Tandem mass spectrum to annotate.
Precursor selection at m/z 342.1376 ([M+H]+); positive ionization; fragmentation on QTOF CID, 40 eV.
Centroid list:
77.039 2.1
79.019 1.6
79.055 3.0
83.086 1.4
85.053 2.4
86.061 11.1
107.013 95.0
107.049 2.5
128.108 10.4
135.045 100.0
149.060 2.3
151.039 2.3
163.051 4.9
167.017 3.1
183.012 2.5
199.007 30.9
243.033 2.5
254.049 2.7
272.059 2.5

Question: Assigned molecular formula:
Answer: C16H23NO5S
Question: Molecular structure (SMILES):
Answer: CC(C)(C)C1CN(S(=O)(=O)c2cccc3c2OCCO3)CCO1
